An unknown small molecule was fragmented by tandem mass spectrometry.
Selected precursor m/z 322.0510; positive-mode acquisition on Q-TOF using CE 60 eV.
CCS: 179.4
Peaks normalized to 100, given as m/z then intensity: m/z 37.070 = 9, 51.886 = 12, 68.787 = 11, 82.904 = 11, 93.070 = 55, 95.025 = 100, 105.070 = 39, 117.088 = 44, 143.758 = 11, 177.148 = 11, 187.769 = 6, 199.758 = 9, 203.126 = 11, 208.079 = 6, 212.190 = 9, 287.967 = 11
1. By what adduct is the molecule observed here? [M+H]+
2. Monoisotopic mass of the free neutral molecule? 321.0438
3. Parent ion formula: C12H17ClNO5S+
4. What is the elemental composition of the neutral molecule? C12H16ClNO5S
5. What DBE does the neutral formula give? 5
6. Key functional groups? carboxylic acid; methoxy; sulfonamide; benzene ring; aryl chloride
7. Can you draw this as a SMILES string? CCCC(NS(=O)(=O)c1ccc(OC)c(Cl)c1)C(=O)O
8. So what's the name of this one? 2-(3-chloro-4-methoxybenzenesulfonamido)pentanoic acid
